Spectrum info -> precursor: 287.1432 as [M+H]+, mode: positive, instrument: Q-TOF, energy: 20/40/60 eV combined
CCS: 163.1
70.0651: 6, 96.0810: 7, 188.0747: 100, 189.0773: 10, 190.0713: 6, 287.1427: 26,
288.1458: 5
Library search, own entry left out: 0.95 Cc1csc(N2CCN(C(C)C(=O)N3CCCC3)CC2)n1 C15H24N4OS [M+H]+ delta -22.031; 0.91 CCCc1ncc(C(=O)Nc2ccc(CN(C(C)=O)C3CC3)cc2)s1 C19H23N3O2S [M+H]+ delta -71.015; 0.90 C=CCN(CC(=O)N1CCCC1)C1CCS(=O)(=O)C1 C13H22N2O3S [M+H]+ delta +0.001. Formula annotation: C13H22N2O3S. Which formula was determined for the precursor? C13H23N2O3S+. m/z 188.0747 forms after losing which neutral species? C5H9NO. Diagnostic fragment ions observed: 70.0651 = pyrrolinium (proline/pyrrolidine immonium). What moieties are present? amide; sulfone; tertiary amine; pyrrolidine. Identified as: 3-[2-(pyrrolidine-1-carbonyl)pyrrolidin-1-yl]-1lambda6-thiolane-1,1-dione. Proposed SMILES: O=C(C1CCCN1C1CCS(=O)(=O)C1)N1CCCC1.
